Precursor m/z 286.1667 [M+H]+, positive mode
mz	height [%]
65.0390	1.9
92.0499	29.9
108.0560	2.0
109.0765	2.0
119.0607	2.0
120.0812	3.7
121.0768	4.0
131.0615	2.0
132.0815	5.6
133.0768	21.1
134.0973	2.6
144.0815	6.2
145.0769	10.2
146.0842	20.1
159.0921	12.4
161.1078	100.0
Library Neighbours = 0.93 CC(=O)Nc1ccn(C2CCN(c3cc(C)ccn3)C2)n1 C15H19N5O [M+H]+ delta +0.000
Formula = C15H19N5O
Rdbe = 9
Smiles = CC(=O)Nc1ccn(C2CCN(c3cccc(C)n3)C2)n1
Name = N-{1-[1-(6-methylpyridin-2-yl)pyrrolidin-3-yl]-1H-pyrazol-3-yl}acetamide
Instrument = Bruker timsTOF Pro 2
Collision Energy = 40 eV
Ccs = 159.3
